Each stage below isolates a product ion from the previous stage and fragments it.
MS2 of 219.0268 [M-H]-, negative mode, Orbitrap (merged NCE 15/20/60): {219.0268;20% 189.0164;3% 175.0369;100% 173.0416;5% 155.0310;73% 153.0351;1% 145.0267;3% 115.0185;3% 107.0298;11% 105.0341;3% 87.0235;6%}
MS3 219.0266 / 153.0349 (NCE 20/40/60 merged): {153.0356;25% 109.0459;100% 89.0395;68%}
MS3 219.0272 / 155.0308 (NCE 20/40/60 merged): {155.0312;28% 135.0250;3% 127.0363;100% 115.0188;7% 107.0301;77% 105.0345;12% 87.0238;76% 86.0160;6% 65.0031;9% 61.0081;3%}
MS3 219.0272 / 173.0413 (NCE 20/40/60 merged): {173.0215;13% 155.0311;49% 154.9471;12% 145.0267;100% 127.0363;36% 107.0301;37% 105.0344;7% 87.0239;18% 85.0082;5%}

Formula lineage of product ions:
C9H6F3O3-, minus CF2O gives C8H6FO2-
C9H6F3O3-, minus CHFO2 gives C8H5F2O-
1. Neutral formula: C9H7F3O3
2. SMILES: O=C(O)C(O)c1cccc(C(F)(F)F)c1
3. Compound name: 3-(Trifluoromethyl)mandelic acid
